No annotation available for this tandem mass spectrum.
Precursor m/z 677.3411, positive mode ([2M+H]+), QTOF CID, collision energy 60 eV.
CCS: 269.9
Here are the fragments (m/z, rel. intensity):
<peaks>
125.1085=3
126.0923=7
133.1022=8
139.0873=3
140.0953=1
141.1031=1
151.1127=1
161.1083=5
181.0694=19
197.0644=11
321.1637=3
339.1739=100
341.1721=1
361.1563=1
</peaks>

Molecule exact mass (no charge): 338.1664
What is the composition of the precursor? C34H53N4O6S2+
Identify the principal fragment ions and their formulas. 339.1739 C17H27N2O3S+, 197.0644 C10H13O2S+, 181.0694 C10H13OS+, 133.1022 C10H13+, 126.0923 C7H12NO+, 125.1085 C7H13N2+
Q: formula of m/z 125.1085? C7H13N2+
Anyone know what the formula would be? C17H26N2O3S
Calc. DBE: 6
functional_groups: lactam, sulfonamide, benzene ring
Structure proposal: C1CN(C)C(=O)CC1CNS(=O)(=O)c1ccc(C(C)(C)C)cc1
